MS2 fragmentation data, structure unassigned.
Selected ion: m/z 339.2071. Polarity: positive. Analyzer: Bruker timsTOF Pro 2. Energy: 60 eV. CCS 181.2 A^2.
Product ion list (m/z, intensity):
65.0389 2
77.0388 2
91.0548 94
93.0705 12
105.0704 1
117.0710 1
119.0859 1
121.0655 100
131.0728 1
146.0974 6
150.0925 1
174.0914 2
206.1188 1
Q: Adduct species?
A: [M+H]+
Q: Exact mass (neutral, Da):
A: 338.1994
Q: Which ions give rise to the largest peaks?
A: 146.0974 C10H12N+; 121.0655 C8H9O+; 93.0705 C7H9+; 91.0548 C7H7+
Q: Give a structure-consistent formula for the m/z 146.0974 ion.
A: C10H12N+
Q: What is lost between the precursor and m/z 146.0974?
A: C11H15NO2
Q: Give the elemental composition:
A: C21H26N2O2
Q: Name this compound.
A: 2-(2-methoxyphenyl)-N-[3-(1,2,3,4-tetrahydroisoquinolin-2-yl)propyl]acetamide
Q: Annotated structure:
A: COc1ccccc1CC(=O)NCCCN1CCc2ccccc2C1
